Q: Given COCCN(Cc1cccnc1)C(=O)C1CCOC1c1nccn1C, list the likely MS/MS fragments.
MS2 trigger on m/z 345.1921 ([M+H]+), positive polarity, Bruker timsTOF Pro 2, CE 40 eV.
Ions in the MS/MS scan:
(83.061,23) | (92.051,426) | (96.070,22) | (97.029,81) | (109.041,98) | (111.056,225) | (121.076,22) | (133.077,127) | (135.092,68) | (148.064,26) | (149.071,68) | (151.088,62) | (161.072,142) | (179.082,1000) | (181.098,24) | (231.113,20) | (244.145,38)
CCS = 175.3
